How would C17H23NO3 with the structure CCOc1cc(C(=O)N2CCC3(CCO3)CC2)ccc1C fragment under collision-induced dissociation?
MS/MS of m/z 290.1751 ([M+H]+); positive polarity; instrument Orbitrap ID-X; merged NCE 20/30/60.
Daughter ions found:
major [over 30%]	163.076 290.176
moderate [5 to 30%]	79.054 91.054 110.097 135.045 153.092
minor [up to 5%]	81.070 95.049 105.070 109.065 125.060
